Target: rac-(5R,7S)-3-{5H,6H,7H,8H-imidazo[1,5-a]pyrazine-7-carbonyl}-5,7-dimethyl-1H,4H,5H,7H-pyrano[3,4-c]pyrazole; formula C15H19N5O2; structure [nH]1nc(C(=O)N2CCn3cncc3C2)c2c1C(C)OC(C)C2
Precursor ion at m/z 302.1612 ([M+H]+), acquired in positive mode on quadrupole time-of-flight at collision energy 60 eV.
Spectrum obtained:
- abundant (> 30 %): 81.046 [C4H5N2+] 135.056 [C7H7N2O+]
- less abundant (5–30 %): 77.039 80.050 [C5H6N+] 124.088 [C6H10N3+] 179.083 [C9H11N2O2+]
- low abundance (≤ 5 %): 67.018 [C4H3O+] 122.073 [C6H8N3+]
CCS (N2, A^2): 179.7
